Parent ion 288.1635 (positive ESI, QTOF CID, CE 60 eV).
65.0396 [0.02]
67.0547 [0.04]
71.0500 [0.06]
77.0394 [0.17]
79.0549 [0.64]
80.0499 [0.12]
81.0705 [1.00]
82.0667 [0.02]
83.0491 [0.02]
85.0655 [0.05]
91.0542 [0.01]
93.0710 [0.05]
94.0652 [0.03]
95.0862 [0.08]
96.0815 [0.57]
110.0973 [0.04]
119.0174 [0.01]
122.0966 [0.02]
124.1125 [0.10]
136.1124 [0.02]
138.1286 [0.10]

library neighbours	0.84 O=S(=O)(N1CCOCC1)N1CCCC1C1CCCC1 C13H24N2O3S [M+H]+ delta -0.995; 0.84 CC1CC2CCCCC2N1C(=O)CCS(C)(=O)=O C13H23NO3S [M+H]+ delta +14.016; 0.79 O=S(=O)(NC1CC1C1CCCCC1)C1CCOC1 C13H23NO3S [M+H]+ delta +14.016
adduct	[M+H]+
candidate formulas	C12H19F2N5O (+1.6 ppm), C14H25NO3S (+2.5 ppm), C11H24ClF2N3O (-4.8 ppm), C15H18FN5 (+5.6 ppm), C12H22FN5S (-6.2 ppm); 10 CHNOPSFCl formulas within 10 ppm
formula	C14H25NO3S
fragments	138.1286 C9H16N+, 124.1125 C8H14N+, 96.0815 C6H10N+, 95.0862 C7H11+, 81.0705 C6H9+, 80.0499 C5H6N+, 79.0549 C6H7+, 77.0394 C6H5+
smiles	CC1CC2CCCCC2N1S(=O)(=O)CC1CCCO1
